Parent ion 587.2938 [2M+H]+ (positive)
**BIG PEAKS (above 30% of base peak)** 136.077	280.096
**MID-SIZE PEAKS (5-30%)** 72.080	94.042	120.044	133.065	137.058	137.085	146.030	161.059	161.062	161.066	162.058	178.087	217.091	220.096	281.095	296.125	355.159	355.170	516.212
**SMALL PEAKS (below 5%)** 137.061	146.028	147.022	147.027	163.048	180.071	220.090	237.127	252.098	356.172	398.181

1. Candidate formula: C16H20FNO3
2. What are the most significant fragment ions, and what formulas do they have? 178.087 C10H12NO2+, 161.059 C10H9O2+, 137.058 C8H9O2+, 120.044 C7H6NO+, 72.080 C4H10N+
3. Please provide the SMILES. COC1CC(CO)N(C(=O)CC=Cc2ccccc2F)C1
4. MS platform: Bruker timsTOF Pro 2
5. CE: stepped 20/40/60 eV
6. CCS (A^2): 251.5
